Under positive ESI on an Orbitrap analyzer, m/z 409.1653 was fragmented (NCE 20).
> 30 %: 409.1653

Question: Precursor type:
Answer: [M+H]+
Question: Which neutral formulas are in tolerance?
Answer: C25H20N4O2 (-1.5 ppm), C18H25N4O5P (+4.3 ppm), C14H30FO10P (+4.8 ppm); 80 CHNOPSFCl formulas within 5 ppm
Question: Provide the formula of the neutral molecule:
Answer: C25H20N4O2
